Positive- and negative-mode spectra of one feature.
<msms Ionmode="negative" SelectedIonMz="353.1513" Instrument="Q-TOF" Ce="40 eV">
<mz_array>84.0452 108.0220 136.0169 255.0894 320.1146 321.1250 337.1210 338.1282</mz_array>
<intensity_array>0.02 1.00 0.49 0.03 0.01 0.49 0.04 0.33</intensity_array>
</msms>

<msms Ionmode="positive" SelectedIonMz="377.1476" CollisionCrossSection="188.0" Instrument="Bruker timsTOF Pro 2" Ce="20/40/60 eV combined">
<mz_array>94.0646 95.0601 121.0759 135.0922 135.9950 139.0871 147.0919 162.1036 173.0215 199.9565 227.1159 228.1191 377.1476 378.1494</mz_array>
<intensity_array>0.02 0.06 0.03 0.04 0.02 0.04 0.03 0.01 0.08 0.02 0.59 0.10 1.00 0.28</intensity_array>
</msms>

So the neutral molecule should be 354.1586 from 353.1513 as [M-H]-; 354.1584 from 377.1476 as [M+Na]+.
formula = C20H22N2O4
fragments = from the [M-H]- precursor, 338.1282 C19H18N2O4-, 337.1210 C19H17N2O4-, 321.1250 C19H17N2O3-, 136.0169 C7H4O3-, 108.0220 C6H4O2-
smiles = COc1cccc(C(=O)NCc2cccc(CN3CCCC3=O)c2)c1O
